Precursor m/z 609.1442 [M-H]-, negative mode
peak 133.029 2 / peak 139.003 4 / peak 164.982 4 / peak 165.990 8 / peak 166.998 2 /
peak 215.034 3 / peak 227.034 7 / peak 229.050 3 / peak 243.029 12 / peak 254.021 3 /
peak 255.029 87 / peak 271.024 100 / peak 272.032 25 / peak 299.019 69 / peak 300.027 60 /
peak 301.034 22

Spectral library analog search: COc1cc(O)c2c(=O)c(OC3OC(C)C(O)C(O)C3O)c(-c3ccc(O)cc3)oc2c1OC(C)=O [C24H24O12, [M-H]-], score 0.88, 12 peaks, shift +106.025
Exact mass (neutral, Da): 610.1534
Which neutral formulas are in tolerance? C31H27ClF3N4O2P (+0.4 ppm), C44H22N2S (+1.8 ppm), C27H30O16 (-3.1 ppm); 510 CHNOPSFCl formulas within 5 ppm
MolecularFormula: C27H30O16
Natural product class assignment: Shikimates and Phenylpropanoids / Flavonoids
What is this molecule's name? Sinocrassoside C1
Any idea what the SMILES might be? CC1OC(Oc2cc(O)c3c(=O)c(OC4OC(CO)C(O)C(O)C4O)c(-c4ccc(O)cc4)oc3c2O)C(O)C(O)C1O
Where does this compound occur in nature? Sinocrassula indica, Sedum sarmentosum
Which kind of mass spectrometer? Orbitrap ID-X
Which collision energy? NCE 60
